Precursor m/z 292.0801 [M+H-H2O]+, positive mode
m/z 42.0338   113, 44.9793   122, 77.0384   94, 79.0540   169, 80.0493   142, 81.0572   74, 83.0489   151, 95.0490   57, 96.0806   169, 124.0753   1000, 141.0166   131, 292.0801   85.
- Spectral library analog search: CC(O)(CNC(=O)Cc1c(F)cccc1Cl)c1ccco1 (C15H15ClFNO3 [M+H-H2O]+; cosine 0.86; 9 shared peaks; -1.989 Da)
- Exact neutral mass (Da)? 309.0835
- Molecular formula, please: C15H16FNO3S
- Which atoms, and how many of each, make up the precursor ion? C15H15FNO2S+
- Fragment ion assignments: 124.0753 C7H10NO+; 96.0806 C6H10N+; 79.0540 C6H7+
- Connectivity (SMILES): CC(O)(CNC(=O)CSc1ccc(F)cc1)c1ccco1
- Instrument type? Orbitrap ID-X, MSn scans merged into one pseudo-MS2
- Collision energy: merged NCE 20/30/40/60
